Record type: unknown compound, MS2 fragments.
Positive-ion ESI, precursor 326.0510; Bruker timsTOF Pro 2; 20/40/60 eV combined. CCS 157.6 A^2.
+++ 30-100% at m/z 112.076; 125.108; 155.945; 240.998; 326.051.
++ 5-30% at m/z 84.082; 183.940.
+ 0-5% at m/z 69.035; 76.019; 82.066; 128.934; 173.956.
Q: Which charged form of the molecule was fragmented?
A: [M+H]+
Q: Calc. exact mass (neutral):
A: 325.0426
Q: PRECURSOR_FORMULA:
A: C13H17BrN3O2+
Q: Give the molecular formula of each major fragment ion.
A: 240.998 C9H10BrN2O+; 183.940 C6H3BrNO+; 155.945 C5H3BrN+; 125.108 C7H13N2+; 112.076 C6H10NO+
Q: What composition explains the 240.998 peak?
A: C9H10BrN2O+
Q: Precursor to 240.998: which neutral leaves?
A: C4H7NO
Q: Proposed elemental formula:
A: C13H16BrN3O2
Q: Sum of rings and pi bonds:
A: 7
Q: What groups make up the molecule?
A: amide, lactam, pyridine, aryl bromide
Q: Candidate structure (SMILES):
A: N1(CCN(C)C(=O)c2ncccc2Br)CCCC1=O
